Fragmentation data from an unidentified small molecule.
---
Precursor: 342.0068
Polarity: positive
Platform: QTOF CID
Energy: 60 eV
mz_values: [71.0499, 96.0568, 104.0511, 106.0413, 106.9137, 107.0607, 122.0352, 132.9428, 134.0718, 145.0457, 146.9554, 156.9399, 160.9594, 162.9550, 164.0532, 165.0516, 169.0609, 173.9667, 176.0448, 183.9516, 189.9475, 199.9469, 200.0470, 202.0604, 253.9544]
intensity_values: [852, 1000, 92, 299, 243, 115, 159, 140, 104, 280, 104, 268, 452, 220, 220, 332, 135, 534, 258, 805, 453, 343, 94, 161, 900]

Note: [M+H]+ assumed; M = 342.0068 - 1.0073 = 340.9995 Da.
The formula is C10H11BrF3N3O2 (+2.5 ppm, RDBE 5).
How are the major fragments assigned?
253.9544 C6H4BrF3N3+, loss of C4H8O2
176.0448 C8H6N3O2+, loss of C2H6BrF3
173.9667 C4H5BrN3+, loss of C6H7F3O2
156.9399 C4H2BrN2+, loss of C6H10F3NO2
71.0499 C4H7O+, loss of C6H5BrF3N3O
Substructure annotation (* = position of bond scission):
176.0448 *c1cn(*)nc1NC(=O)C1CCCO1
173.9667 *Cn1cc(Br)c(N*)n1
156.9399 *Cn1cc(Br)c(*)n1
71.0499 *C1CCCO1
ID: O=C(Nc1nn(CC(F)(F)F)cc1Br)C1CCCO1  FORMULA: C10H11BrF3N3O2
Positional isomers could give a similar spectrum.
